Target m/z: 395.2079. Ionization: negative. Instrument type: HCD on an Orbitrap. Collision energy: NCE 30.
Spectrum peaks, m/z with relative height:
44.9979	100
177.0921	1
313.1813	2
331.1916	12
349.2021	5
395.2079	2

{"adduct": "[M+HCOO]-", "formula": "C20H30O5", "precursor_ion": "C21H31O7-", "fragments": "349.2021 C20H29O5-, 331.1916 C20H27O4-", "np_class": "Terpenoids; Diterpenoids", "smiles": "C=C1C(=O)C23C(O)CC4C(C)(C)CCC(O)C4(CO)C2CCC1C3O", "name": "kamebakaurin"}
